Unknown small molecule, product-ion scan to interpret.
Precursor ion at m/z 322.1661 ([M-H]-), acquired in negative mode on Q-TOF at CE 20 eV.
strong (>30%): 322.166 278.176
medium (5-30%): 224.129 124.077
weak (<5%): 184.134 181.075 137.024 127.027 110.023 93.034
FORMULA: C17H25NO5
SMILES: Cc1oc(CN(C)C(=O)COC2CCCC(C)C2)cc1C(=O)O
